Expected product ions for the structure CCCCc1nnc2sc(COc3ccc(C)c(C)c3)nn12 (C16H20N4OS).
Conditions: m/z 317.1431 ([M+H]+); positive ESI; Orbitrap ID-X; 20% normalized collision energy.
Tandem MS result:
MAJOR, above 30% of base peak: 196.0774 317.1425
MODERATE, 5-30%: 158.0743 160.0753
MINOR, below 5%: 135.0800 154.0302
